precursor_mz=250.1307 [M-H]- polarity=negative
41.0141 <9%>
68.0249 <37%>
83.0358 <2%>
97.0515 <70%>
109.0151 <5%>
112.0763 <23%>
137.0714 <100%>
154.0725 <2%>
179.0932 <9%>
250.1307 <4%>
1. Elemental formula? C11H17N5O2
2. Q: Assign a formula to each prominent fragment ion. 179.0932 C8H11N4O-; 112.0763 C6H10NO-; 109.0151 C3HN4O-; 97.0515 C3H5N4-; 68.0249 C2H2N3-
3. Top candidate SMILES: CNC(=O)Cn1cnc(NC(=O)CCC2CC2)n1
4. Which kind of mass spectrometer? Orbitrap ID-X
5. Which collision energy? NCE 30%
